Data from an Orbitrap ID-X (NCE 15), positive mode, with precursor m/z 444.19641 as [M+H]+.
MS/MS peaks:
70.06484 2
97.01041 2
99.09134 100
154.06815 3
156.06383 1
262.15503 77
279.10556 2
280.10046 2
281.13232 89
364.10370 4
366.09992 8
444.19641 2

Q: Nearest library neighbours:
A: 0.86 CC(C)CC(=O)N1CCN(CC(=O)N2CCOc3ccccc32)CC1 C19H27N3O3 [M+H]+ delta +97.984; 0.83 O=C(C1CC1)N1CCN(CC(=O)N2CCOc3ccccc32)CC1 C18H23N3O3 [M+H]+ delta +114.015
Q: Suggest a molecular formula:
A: C21H23F2N7O2
Q: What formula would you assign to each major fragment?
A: 281.13232 C12H15F2N6+; 262.15503 C14H20N3O2+; 99.09134 C5H11N2+
Q: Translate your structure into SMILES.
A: CCOc1ccccc1NC(=O)N1CCN(Cc2nnnn2-c2ccc(F)c(F)c2)CC1
